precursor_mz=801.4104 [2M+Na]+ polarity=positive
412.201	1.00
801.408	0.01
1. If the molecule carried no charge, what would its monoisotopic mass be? 389.2103
2. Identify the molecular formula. C24H27N3O2
3. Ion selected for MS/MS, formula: C48H54N6NaO4+
4. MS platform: Bruker timsTOF Pro 2
5. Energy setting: stepped 20/40/60 eV
6. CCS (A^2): 289.6
